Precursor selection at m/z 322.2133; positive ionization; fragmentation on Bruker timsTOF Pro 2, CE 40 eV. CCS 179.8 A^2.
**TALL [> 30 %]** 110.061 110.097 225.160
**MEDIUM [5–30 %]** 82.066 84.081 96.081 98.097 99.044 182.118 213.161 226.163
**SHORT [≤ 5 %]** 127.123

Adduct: [M+H]+
Formula: C17H27N3O3
Smiles: Cc1nc(CN2CCC(CNC(=O)C3CCOC3)CC2)oc1C
